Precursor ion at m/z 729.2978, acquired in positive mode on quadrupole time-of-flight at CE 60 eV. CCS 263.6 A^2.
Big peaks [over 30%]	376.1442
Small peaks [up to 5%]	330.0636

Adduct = [2M+Na]+
Formula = C20H20FN3O2
Smiles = O=C(c1n[nH]c2ccccc12)N(Cc1cccc(F)c1)CC1CCCO1
